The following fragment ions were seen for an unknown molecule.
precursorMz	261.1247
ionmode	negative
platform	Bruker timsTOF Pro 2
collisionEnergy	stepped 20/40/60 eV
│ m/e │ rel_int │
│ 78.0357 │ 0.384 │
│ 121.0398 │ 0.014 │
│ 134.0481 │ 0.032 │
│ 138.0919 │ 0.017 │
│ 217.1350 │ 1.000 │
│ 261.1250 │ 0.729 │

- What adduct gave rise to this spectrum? [M-H]-
- Precursor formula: C14H17N2O3-
- Which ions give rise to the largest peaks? 217.1350 C13H17N2O-; 134.0481 C7H6N2O-; 78.0357 C5H4N-
- What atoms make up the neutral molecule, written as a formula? C14H18N2O3
- Rings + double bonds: 7
- Structural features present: carboxylic acid, amide, pyridine
- Resolved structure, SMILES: O=C(O)CC1CCCN(C(=O)c2ccncc2)CC1
